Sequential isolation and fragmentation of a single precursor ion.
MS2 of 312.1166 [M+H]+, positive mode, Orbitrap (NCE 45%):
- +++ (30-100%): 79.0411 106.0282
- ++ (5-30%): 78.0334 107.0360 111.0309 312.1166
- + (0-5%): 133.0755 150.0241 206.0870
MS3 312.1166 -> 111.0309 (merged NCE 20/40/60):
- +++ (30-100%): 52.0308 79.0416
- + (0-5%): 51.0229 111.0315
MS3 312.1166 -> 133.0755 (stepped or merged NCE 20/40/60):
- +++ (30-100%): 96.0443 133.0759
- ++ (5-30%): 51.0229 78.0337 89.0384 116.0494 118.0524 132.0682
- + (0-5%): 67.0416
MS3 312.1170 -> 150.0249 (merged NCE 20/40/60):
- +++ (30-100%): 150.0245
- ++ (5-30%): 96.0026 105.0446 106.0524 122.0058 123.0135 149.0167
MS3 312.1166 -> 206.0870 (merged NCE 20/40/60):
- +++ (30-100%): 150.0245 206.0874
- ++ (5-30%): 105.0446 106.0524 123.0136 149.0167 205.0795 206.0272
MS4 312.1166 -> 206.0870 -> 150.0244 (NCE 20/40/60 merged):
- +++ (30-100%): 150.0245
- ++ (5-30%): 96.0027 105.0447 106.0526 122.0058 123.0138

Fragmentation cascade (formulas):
C17H18N3OS+ -(C10H12NO)-> C7H6N2S+
C17H18N3OS+ -(C6H4NO)-> C11H14N2S+ -(C4H8)-> C7H6N2S+
formula	C17H17N3OS
smiles	CCC1CCc2c(sc(NC(=O)c3ccncc3)c2C#N)C1
